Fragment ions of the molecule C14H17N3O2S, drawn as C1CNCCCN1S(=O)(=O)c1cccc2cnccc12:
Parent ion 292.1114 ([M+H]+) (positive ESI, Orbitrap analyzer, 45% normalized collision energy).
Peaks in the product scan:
mz_array: [99.091, 68.049, 70.065, 44.049, 58.065, 85.076, 146.060, 69.057, 156.055, 56.049, 292.112, 129.057]
intensity_array: [1000, 264, 249, 182, 178, 170, 163, 161, 77, 70, 62, 61]
